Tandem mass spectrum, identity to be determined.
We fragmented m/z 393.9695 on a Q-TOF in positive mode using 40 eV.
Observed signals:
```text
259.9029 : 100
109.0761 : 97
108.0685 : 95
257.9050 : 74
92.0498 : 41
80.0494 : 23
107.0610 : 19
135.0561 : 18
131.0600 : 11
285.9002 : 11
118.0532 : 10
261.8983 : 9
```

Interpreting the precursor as [M+H]+ gives M = 393.9695 - 1.0073, i.e. 392.9622 Da.
Elemental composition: C15H12BrN3OS2, +4.3 ppm, RDBE 11.
Fragment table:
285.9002 C9H5BrNOS2+, loss of C6H8N2
257.9050 C8H5BrNS2+, loss of C7H8N2O
135.0561 C7H7N2O+, loss of C8H6BrNS2
131.0600 C8H7N2+, loss of C7H6BrNOS2
109.0761 C6H9N2+, loss of C9H4BrNOS2
108.0685 C6H8N2+, loss of C9H5BrNOS2
107.0610 C6H7N2+, loss of C9H6BrNOS2
92.0498 C6H6N+, loss of C9H7BrN2OS2
80.0494 C5H6N+, loss of C10H7BrN2OS2
Correct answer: O=C(Cc1csc(-c2cc(Br)cs2)n1)NCc1ccncc1 with formula C15H12BrN3OS2
